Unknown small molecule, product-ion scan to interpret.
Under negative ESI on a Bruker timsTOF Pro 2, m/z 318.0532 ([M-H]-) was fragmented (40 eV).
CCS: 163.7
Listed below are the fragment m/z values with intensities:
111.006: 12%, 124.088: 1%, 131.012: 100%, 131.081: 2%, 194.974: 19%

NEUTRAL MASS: 319.0602
PRECURSOR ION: C12H11F3N3O2S-
FORMULA: C12H12F3N3O2S
GROUPS: sulfonamide; benzene ring; pyrazole; aryl fluoride
SMILES: CC(C)c1cc(NS(=O)(=O)c2cc(F)c(F)c(F)c2)[nH]n1
